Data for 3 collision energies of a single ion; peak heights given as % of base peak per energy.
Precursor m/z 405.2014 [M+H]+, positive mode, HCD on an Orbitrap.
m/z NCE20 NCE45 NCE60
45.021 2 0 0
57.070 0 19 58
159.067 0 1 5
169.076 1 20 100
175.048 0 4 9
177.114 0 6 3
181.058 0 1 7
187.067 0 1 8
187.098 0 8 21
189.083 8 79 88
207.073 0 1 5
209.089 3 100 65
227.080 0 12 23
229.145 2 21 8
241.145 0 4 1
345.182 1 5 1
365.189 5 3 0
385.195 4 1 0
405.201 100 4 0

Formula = C20H23F3N6
Smiles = CC(C)(C)c1ccc2nnc(C3CCN(c4ncccc4C(F)(F)F)CC3)n2n1
